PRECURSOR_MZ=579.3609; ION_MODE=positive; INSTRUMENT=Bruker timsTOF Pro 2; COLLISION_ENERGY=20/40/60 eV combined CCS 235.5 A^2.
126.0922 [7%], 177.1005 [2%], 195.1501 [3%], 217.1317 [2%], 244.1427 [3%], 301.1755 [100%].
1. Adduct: [2M+Na]+
2. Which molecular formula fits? C13H22N6O
3. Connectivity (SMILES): CC(=O)N(CC1CCCN1Cc1nnnn1C)C1CC1
